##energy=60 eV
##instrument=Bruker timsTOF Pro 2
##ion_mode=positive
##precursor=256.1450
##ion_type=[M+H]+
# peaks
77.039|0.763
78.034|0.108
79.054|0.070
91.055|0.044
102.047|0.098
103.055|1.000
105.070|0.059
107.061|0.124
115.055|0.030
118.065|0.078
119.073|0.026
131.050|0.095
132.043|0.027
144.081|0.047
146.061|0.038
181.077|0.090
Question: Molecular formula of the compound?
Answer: C15H17N3O
Question: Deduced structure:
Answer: CNC(=O)c1cccc(CCNc2ccccn2)c1
